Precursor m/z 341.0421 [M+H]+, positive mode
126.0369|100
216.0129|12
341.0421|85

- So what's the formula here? C13H17BrN4S
- Major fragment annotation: 216.0129 C7H11BrN3+; 126.0369 C6H8NS+
- Translate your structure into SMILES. Cc1nc(C)c(CN2CC(Cn3cc(Br)cn3)C2)s1
- Instrument: Orbitrap ID-X
- Energy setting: 20% (normalized)
